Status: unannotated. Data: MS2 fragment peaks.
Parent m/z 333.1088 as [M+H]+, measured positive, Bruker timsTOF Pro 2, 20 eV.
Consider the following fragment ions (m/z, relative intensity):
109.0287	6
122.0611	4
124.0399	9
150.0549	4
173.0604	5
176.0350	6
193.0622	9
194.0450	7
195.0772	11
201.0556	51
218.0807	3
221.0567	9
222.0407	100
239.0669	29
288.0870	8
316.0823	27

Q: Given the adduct [M+H]+, what is the neutral mass? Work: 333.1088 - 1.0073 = 332.1015 Da.
10 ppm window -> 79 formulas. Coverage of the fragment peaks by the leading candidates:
C8H18ClFN6O5 +1.2 ppm, 94%
C16H16N2O6 +2.1 ppm, 100%
C14H18F2N2O3S +2.7 ppm, 82%
C11H17ClN6O4 +4.6 ppm, 93%
C10H17N6O5P +5.2 ppm, 100%
Fragment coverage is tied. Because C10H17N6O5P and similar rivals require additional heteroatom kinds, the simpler C16H16N2O6 is chosen (+2.1 ppm; RDBE 10).
Fragment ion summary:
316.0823 C16H14NO6+, loss of ammonia (H3N)
239.0669 C10H11N2O5+, loss of C6H6O
222.0407 C10H8NO5+, loss of C6H9NO
201.0556 C12H9O3+, loss of C4H8N2O3
195.0772 C9H11N2O3+, loss of C7H6O3
193.0622 C9H9N2O3+, loss of C7H8O3
124.0399 C6H6NO2+, loss of C10H11NO4
Everything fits NC(=O)CC(NC(=O)c1ccc(COc2ccccc2)o1)C(=O)O, a C16H16N2O6 molecule.
